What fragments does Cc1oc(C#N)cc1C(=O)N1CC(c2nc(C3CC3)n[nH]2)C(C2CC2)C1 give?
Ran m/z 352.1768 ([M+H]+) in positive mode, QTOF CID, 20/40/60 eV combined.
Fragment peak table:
major, over 30%: 134.0242 [C7H4NO2+] / 352.1777 [C19H22N5O2+] | moderate, 5 to 30%: 190.1348 [C11H16N3+] / 202.1344 [C12H16N3+] / 219.1617 [C12H19N4+]
